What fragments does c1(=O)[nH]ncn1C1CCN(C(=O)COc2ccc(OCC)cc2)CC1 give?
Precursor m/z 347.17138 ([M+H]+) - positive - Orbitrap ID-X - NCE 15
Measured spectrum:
#mz | Abundance | assignment
347.17047 | 100.0 | C17H23N4O4+
169.10822 | 64.6 | C7H13N4O+
181.10825 | 13.3 | C8H13N4O+
151.07518 | 9.9 | C9H11O2+
84.08063 | 7.5 | C5H10N+
209.10318 | 3.8 | C9H13N4O2+
262.14328 | 3.7 | C15H20NO3+
319.17584 | 3.1 | C16H23N4O3+
138.06732 | 2.5 | C8H10O2+
